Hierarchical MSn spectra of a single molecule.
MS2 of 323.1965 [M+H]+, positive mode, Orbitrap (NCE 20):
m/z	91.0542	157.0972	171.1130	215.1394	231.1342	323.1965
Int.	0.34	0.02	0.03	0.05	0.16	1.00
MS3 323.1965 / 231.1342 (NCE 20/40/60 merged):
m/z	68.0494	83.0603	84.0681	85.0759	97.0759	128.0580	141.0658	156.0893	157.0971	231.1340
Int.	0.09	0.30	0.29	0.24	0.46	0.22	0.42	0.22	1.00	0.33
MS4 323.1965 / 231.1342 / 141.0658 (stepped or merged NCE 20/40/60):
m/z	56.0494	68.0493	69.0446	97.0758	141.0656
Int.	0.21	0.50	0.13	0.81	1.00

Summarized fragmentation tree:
C17H27N2O4+, minus C7H8 gives C10H19N2O4+, minus C4H10O2 gives C6H9N2O2+
1. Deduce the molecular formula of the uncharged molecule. C17H26N2O4
2. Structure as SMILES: CCOC(=O)N1CCN(CC(O)COCc2ccccc2)CC1
